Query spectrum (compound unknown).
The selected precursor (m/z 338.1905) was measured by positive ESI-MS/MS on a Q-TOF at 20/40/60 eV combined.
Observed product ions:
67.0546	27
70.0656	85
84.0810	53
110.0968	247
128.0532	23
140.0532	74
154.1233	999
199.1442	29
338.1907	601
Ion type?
[M+H]+
Elemental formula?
C17H27N3O2S
Output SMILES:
CCc1cnc(CCNC(=O)C2CCCN2C2CCOCC2)s1
